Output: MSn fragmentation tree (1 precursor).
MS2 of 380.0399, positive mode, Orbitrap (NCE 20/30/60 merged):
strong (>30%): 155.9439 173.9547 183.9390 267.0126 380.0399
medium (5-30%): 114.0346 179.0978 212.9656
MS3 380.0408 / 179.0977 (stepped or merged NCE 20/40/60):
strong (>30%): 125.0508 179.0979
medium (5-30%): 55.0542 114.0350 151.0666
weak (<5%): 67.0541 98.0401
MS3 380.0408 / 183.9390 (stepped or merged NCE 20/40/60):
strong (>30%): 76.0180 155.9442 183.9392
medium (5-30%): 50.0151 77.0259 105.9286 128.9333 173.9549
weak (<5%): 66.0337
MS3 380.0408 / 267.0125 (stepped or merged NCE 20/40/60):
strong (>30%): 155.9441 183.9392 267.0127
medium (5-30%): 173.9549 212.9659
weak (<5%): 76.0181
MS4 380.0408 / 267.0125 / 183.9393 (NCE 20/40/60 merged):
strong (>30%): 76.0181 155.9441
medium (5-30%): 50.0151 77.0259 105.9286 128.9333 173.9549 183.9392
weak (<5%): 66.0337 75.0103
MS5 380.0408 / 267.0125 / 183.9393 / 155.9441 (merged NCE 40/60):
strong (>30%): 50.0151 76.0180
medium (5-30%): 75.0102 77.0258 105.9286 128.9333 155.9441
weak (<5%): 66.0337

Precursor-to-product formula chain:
C16H16BrFN3O2+, minus C6H4BrNO2 gives C10H12FN2+
C16H16BrFN3O2+, minus C10H13FN2O gives C6H3BrNO+
C16H16BrFN3O2+, minus C5H4FNO gives C11H12BrN2O+, minus C5H9N gives C6H3BrNO+, minus CO gives C5H3BrN+
Adduct: [M+H]+
Formula: C16H15BrFN3O2
Name: 3-bromo-5-(3-{[(5-fluoropyridin-2-yl)oxy]methyl}pyrrolidine-1-carbonyl)pyridine
Smiles: O=C(c1cncc(Br)c1)N1CCC(COc2ccc(F)cn2)C1
